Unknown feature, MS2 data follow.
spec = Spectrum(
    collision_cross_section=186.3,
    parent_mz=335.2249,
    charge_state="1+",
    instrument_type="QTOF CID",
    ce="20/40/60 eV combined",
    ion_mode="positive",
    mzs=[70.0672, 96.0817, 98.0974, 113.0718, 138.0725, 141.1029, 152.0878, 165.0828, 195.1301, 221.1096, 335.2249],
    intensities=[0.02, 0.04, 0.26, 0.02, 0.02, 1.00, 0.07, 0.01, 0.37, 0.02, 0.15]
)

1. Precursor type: [M+H]+
2. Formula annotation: C18H27FN4O
3. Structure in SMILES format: CC1CN(c2ccccc2F)CCN1C(=O)NC1CCN(C)CC1
